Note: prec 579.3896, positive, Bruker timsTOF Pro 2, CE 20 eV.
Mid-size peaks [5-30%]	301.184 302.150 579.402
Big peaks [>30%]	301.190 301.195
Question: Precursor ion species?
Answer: [2M+Na]+
Question: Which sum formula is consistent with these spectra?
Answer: C16H26N2O2
Question: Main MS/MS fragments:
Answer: 301.190 C16H26N2NaO2+
